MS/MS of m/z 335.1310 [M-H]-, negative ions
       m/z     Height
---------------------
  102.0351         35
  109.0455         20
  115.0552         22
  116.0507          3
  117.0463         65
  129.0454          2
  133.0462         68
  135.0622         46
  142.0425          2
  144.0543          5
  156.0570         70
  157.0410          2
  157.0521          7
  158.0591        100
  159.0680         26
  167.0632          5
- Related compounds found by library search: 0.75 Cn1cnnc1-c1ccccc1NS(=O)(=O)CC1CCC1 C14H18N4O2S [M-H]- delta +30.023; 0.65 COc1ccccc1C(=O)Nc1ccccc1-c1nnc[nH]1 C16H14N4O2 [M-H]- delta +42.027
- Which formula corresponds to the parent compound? C19H17FN4O
- What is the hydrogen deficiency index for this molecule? 13
- Moieties: amide; benzene ring; aryl fluoride
- Structure, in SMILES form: Cn1cnnc1-c1ccccc1NC(=O)C1CC1c1cccc(F)c1
- Instrument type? Bruker timsTOF Pro 2
- Energy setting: 60 eV
- Collision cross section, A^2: 183.6
